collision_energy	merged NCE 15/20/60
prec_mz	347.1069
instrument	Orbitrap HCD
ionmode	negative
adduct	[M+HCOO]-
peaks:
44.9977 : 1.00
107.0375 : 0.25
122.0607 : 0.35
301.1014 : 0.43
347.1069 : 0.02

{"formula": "C16H18N2O2S", "neutral_losses": "CH2O2 (formic acid from the adduct) to 301.1014", "smiles": "COc1cccc(NC(=O)NCC2(c3cccs3)CC2)c1"}
